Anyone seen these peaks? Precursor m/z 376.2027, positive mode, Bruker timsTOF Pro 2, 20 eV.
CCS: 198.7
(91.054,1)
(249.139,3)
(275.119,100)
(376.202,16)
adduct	[M+H]+
candidate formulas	C23H25N3O2 (+2.0 ppm), C21H24F3N3 (+8.5 ppm), C11H22F5N9 (+9.6 ppm); 59 CHNOPSFCl formulas within 10 ppm
formula	C23H25N3O2
precursor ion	C23H26N3O2+
smiles	Cc1ccc(-c2nn(Cc3ccccc3)cc2C(=O)NCC2CCCO2)cc1
